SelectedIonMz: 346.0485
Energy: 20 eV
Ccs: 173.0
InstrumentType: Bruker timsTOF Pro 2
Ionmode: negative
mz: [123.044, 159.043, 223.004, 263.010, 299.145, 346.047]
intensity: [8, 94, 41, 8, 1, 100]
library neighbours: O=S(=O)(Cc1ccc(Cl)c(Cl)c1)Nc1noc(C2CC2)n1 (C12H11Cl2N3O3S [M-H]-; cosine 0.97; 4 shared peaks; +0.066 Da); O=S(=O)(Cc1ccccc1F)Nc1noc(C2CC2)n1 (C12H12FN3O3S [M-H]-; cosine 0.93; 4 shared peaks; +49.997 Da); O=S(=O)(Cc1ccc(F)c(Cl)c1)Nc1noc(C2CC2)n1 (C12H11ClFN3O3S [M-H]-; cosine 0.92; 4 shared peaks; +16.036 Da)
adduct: [M-H]-
neutral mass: 347.0551
formula: C13H12F3N3O3S
rdbe: 8
smiles: O=S(=O)(Cc1ccccc1C(F)(F)F)Nc1noc(C2CC2)n1
name: N-(5-cyclopropyl-1,2,4-oxadiazol-3-yl)-1-[2-(trifluoromethyl)phenyl]methanesulfonamide
